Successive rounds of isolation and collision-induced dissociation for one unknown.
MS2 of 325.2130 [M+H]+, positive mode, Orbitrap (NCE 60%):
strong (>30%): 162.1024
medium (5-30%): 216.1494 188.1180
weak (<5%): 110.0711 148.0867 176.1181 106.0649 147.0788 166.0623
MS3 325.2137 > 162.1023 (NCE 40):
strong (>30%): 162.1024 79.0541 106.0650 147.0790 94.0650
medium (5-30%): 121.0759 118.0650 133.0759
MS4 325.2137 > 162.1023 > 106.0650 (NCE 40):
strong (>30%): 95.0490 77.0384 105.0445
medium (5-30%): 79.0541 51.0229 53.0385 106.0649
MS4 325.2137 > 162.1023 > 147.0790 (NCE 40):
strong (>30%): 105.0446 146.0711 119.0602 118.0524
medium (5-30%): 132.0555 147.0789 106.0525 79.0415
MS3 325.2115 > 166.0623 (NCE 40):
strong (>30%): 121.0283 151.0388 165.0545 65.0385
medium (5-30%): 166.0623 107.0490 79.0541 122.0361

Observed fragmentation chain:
C18H25N6+ -(C9H13N3)-> C9H12N3+ -(C2H4N2)-> C7H8N+
C18H25N6+ -(C9H13N3)-> C9H12N3+ -(CH3)-> C8H9N3+
Predicted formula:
C18H24N6
Compound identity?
6-methyl-N-[1-(5,6,7,8-tetrahydroquinazolin-4-yl)piperidin-4-yl]pyrimidin-4-amine
Resolved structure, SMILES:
Cc1cc(NC2CCN(c3ncnc4c3CCCC4)CC2)ncn1
